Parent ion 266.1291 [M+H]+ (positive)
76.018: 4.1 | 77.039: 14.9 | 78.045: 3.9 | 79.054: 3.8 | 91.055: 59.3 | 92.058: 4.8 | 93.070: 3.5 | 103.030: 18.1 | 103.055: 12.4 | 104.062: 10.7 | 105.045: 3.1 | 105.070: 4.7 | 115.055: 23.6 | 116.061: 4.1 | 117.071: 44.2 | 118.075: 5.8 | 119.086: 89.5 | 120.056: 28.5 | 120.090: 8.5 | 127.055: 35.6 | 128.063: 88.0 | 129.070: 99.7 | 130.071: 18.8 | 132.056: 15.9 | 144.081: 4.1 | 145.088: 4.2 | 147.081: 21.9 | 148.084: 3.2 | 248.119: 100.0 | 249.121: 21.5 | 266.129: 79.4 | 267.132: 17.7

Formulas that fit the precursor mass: C16H15N3O (+1.2 ppm), C13H16FN3O2 (-3.1 ppm), C11H15F4N3 (+6.1 ppm), C9H12FN9 (+7.0 ppm), C11H21FNO3P (-9.4 ppm); 12 CHNOPSFCl formulas within 10 ppm. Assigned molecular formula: C16H15N3O. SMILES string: N#Cc1cccc(N2CCc3ccccc3C2CO)n1. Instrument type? Bruker timsTOF Pro 2. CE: stepped 20/40/60 eV. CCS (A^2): 161.2.
